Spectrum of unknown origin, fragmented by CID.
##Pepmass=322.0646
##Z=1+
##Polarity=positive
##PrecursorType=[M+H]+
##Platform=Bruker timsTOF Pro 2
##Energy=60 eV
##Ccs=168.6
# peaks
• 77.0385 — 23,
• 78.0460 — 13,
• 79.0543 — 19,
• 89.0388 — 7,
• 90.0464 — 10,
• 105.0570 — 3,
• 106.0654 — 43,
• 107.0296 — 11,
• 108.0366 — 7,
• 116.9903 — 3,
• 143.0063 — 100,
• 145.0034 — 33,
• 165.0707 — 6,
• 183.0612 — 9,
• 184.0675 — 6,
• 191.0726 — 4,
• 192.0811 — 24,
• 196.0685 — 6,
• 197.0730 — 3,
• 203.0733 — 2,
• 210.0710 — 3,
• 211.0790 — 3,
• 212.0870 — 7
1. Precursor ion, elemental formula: C16H14ClFNO3+
2. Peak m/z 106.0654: C7H8N+
3. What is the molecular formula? C16H13ClFNO3
4. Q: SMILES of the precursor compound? c1c(CC(=O)O)cccc1NC(=O)Cc1c(F)cccc1Cl
